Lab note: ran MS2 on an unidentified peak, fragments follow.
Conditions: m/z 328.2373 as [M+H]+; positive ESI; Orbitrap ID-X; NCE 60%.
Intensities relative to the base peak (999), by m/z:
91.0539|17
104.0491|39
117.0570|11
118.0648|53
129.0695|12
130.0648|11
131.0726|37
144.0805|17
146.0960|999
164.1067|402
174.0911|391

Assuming [M+H]+, what neutral mass results? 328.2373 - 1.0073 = 327.2300 Da.
Searched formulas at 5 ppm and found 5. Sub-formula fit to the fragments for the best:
C15H29F4N3 +0.8 ppm, 0%
C13H26FN9 +1.5 ppm, 58%
C20H29N3O -3.2 ppm, 100%
C12H31ClFN7 -4.1 ppm, 20%
m/z 164.1067: C10H14NO+ (C20H29N3O); unassigned (C13H26FN9).
Scoring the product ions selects C20H29N3O (mass error -3.2 ppm, RDBE 8).
Explaining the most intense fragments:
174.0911 C11H12NO+, loss of C9H18N2
164.1067 C10H14NO+, loss of C10H16N2
146.0960 C10H12N+, loss of C10H18N2O
118.0648 C8H8N+, loss of C12H22N2O
104.0491 C7H6N+, loss of C13H24N2O
Fragment-to-structure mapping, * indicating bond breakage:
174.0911 *C(=O)c1cccc(N2CCCC2)c1
146.0960 *c1cccc(N2CCCC2)c1
With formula C20H29N3O, the structure that explains the spectrum is O=C(c1cccc(N2CCCC2)c1)N1CCCC(C2CCNC2)C1.
Alternative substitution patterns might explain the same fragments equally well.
